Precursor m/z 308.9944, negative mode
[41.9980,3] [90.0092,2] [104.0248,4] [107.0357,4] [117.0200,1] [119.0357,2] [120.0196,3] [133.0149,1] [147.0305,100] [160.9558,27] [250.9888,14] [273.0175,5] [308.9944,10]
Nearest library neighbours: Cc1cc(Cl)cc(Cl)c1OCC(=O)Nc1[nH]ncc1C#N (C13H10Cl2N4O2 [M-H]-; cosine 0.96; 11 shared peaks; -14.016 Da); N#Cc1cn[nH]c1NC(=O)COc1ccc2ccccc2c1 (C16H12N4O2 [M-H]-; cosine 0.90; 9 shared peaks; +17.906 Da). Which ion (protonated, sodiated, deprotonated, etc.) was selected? [M-H]-. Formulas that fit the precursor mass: C10H4ClFN6O3 (-0.2 ppm), C11H16ClO2PS2 (-0.4 ppm), C10H3F5N2O4 (+1.2 ppm), C12H8Cl2N4O2 (-2.4 ppm), C9H11ClN2O6S (-3.1 ppm); 45 CHNOPSFCl formulas within 5 ppm. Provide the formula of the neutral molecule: C12H8Cl2N4O2. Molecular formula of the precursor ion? C12H7Cl2N4O2-. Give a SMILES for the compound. c1(Cl)cc(Cl)ccc1OCC(=O)Nc1[nH]ncc1C#N. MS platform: Orbitrap ID-X. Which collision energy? NCE 30%.
